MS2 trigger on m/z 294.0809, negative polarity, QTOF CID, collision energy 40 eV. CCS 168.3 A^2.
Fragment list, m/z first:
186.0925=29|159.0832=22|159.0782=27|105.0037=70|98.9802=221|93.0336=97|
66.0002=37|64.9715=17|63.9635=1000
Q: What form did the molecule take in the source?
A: [M-H]-
Q: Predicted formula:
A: C14H17NO4S
Q: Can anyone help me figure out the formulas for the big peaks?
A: 98.9802 C3HNOS-, 93.0336 C6H5O-, 63.9635 O2S-
Q: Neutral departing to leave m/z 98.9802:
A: C11H15O3
Q: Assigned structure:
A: O=C(NC1CCCOc2ccccc21)C1CS(=O)(=O)C1
